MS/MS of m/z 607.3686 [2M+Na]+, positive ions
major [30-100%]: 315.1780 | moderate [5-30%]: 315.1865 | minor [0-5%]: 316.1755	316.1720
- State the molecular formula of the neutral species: C15H24N4O2
- Which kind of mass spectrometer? Bruker timsTOF Pro 2
- CE: 20 eV
- Collision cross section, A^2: 236.5
